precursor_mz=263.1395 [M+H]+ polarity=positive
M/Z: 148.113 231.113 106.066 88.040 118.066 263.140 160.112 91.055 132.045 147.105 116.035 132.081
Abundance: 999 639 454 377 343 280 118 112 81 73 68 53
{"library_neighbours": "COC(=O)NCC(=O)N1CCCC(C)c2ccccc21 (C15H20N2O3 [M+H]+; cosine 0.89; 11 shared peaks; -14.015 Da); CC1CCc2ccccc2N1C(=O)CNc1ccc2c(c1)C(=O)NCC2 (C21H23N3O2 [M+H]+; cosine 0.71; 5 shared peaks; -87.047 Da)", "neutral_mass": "262.1317", "candidate_formulas": "C14H18N2O3 (+1.8 ppm), C12H20F2N2S (+2.7 ppm), C7H15FN8O2 (+7.7 ppm); 13 CHNOPSFCl formulas within 10 ppm", "formula": "C14H18N2O3", "precursor_ion": "C14H19N2O3+", "diagnostic_ions": "91.055 = benzyl/tropylium", "smiles": "COC(=O)NCC(=O)N1CCCCc2ccccc21", "instrument": "Bruker timsTOF Pro 2", "collision_energy": "20/40/60 eV combined", "ccs": "156.8"}
